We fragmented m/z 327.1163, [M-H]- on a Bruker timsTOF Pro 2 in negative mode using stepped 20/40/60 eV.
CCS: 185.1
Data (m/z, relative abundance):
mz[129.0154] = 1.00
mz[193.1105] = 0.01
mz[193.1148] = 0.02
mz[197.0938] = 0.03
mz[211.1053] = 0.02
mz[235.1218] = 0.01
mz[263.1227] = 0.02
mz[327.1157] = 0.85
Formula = C15H18F2N2O4
Groups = carboxylic acid; amide; tertiary amine; benzene ring; piperazine; aryl fluoride
Smiles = Fc1cccc(OC(C)C(=O)N2CCN(CC(=O)O)CC2)c1F
